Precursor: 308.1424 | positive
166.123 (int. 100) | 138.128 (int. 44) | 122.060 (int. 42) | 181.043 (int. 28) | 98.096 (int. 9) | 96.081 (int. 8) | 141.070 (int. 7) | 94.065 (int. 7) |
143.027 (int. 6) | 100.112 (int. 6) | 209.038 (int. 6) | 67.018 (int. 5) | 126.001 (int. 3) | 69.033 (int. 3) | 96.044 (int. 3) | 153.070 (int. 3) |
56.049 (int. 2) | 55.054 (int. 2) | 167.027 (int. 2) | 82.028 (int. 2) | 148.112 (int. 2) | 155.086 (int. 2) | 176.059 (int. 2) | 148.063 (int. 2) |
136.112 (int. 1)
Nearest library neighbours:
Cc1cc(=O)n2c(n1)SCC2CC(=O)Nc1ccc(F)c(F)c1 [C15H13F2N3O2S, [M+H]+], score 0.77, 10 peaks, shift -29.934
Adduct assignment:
[M+H]+
Which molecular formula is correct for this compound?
C15H21N3O2S
Which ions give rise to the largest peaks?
181.043 C8H9N2OS+, 166.123 C10H16NO+, 138.128 C9H16N+, 122.060 C7H8NO+, 98.096 C6H12N+
double_bond_equivalents:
7
Annotated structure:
Cc1cnc2n(c1=O)C(CC(=O)N1CCC(C)CC1)CS2
MS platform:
Orbitrap ID-X
CE:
NCE 60%
